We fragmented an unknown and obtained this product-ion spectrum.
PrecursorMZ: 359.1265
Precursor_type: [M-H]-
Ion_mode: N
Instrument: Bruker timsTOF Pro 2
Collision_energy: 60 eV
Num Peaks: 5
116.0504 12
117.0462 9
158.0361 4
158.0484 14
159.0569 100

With [M-H]- as the ion type, we get M = 359.1265 + 1.0073 = 360.1338.
Entry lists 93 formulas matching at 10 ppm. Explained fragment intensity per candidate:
C19H16N6O2 +0.8 ppm, 100%
C15H21FN2O7 +1.4 ppm, 100%
C14H19F3N6S -1.7 ppm, 100%
C13H22Cl2N8 -1.9 ppm, 100%
C14H17ClN10 +3.2 ppm, 100%
C19H16N6O2 and C13H22Cl2N8 tie on the fragments. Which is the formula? C19H16N6O2 (+0.8 ppm, RDBE 15).
Given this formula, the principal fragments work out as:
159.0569 C9H7N2O-, loss of C10H8N4O
117.0462 C7H5N2-, loss of C12H10N4O2
116.0504 C8H6N-, loss of C11H9N5O2
Annotation: Cc1cccc2c(=O)n(CC(=O)Nc3ccc(-n4cncn4)cc3)cnc12, C19H16N6O2
